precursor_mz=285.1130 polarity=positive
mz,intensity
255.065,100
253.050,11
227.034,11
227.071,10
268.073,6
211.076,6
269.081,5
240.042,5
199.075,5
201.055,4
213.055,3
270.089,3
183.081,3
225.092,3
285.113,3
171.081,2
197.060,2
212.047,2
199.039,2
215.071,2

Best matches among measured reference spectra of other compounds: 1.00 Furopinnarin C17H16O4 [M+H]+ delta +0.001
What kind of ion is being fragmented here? [M+H]+
Formulas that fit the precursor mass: C8H10F2N10 (-0.3 ppm), C10H13F5N4 (-1.1 ppm), C17H16O4 (+3.0 ppm); 15 CHNOPSFCl formulas within 5 ppm
Which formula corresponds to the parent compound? C17H16O4
Q: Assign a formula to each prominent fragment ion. 269.081 C16H13O4+, 268.073 C16H12O4+, 255.065 C15H11O4+, 227.071 C14H11O3+, 211.076 C14H11O2+
What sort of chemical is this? Phenylpropanoids and polyketides > Coumarins and derivatives > Furanocoumarins
Enter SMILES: C=CC(C)(C)c1c2ccoc2c(OC)c2oc(=O)ccc12
Structure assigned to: Benahorin
Literature-reported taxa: Ruta pinnata
Instrument: Orbitrap ID-X
Energy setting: NCE 45%
